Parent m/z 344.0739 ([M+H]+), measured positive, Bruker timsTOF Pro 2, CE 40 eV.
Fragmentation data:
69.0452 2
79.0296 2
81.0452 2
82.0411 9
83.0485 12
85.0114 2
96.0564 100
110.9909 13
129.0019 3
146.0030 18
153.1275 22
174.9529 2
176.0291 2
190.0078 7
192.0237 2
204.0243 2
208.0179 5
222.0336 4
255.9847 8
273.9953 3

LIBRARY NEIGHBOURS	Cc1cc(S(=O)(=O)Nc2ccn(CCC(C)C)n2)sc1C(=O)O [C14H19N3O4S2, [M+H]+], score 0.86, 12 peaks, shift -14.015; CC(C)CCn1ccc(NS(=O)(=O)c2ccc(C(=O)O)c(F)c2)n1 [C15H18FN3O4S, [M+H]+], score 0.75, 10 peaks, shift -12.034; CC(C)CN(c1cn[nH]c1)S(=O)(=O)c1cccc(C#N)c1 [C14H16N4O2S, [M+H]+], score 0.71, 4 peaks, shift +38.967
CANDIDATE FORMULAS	C13H17N3O4S2 (+1.7 ppm), C15H18ClNO4S (+6.2 ppm), C13H9F4N5O2 (-7.6 ppm), C8H15F2N7O2S2 (-8.9 ppm), C11H16F2NO7P (+9.8 ppm); 96 CHNOPSFCl formulas within 10 ppm
FORMULA	C13H17N3O4S2
FRAGMENTS	255.9847 C8H6N3O3S2+, 146.0030 C3H4N3O2S+, 110.9909 C5H3OS+, 96.0564 C4H6N3+, 82.0411 C3H4N3+
GROUPS	carboxylic acid; sulfonamide; thiophene; pyrazole
SMILES	CC(C)CCn1ccc(NS(=O)(=O)c2cc(C(=O)O)cs2)n1
